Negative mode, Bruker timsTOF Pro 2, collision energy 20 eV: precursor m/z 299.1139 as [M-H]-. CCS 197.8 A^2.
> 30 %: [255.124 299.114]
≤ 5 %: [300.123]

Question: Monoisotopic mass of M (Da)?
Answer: 300.1222
Question: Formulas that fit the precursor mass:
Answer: C10H17ClN8O (-0.7 ppm), C10H16F4N4O2 (+0.8 ppm), C13H18F2N4S (-2.8 ppm), C15H16N4O3 (-3.5 ppm), C12H25FO3S2 (-5.8 ppm); 38 CHNOPSFCl formulas within 10 ppm
Question: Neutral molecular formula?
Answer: C15H16N4O3
Question: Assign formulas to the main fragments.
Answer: 255.124 C14H15N4O-
Question: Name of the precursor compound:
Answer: 3-methyl-4-{4H,5H,6H,7H,8H-[1,2,3]triazolo[1,5-a][1,4]diazepine-5-carbonyl}benzoic acid
Question: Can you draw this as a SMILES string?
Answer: Cc1cc(C(=O)O)ccc1C(=O)N1CCCn2nncc2C1
